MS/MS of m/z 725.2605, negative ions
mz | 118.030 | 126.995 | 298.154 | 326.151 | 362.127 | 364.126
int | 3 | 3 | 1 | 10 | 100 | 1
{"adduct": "[2M-H]-", "formula": "C18H22ClN3O3", "smiles": "Cc1nn(C)c(C)c1C1OCCC1CNC(=O)c1cc(O)ccc1Cl", "instrument": "Bruker timsTOF Pro 2", "collision_energy": "60 eV", "ccs": "255.8"}
